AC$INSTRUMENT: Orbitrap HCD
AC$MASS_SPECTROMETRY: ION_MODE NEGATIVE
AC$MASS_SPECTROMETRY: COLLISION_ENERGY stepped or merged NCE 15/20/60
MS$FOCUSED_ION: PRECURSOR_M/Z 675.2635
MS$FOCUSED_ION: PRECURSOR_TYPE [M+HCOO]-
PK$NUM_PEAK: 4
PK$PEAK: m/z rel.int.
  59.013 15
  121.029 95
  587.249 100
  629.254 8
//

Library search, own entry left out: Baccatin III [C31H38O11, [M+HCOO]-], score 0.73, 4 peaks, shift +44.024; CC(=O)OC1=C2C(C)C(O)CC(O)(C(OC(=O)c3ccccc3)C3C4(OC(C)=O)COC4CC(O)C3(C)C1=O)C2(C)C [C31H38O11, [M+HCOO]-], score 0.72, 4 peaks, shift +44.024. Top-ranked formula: C33H42O12. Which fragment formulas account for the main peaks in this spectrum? 587.249 C31H39O11-; 121.029 C7H5O2-; 59.013 C2H3O2-. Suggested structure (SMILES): CC(=O)OC1CC2(O)C(OC(=O)c3ccccc3)C3C4(OC(C)=O)COC4CC(O)C3(C)C(O)C(OC(C)=O)C(=C1C)C2(C)C. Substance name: 9-Dihydro-13-acetylbaccatin III. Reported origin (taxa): Taxus wallichiana.
